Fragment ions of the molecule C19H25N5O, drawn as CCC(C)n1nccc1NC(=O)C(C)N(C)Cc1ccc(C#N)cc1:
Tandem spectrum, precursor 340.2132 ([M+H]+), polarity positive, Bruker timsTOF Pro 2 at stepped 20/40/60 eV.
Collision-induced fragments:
<Mz>89.0391 116.0504 140.1189 173.1085 284.1507 340.2138</Mz>
<i>7 84 4 100 3 15</i>
<ann>"C7H5+" "C8H6N+" "C7H14N3+" "C11H13N2+" "C15H18N5O+" "C19H26N5O+"</ann>
